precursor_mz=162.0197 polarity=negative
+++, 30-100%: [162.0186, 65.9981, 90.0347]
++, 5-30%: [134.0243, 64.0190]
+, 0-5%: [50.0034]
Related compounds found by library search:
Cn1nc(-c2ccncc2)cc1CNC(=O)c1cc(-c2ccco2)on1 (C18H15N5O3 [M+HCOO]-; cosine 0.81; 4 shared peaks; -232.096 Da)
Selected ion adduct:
[M-H]-
Formula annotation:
C8H5NO3
Can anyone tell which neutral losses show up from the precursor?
CO (carbon monoxide) to 134.0243
Identify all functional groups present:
lactam; ketone; phenol; benzene ring
Canonical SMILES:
O=C1Nc2cc(O)ccc2C1=O
MS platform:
Orbitrap ID-X, MSn scans merged into one pseudo-MS2
Collision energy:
merged NCE 20/40/45/60
